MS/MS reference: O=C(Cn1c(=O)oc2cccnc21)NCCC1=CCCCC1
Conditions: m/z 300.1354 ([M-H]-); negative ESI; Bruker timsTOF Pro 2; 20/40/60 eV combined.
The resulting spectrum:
300.135:100[C16H18N3O3-] 121.041:96[C6H5N2O-] 149.037:66[C7H5N2O2-] 119.025:24[C6H3N2O-] 135.019:18[C6H3N2O2-] 94.029:6[C5H4NO-] 147.043:5
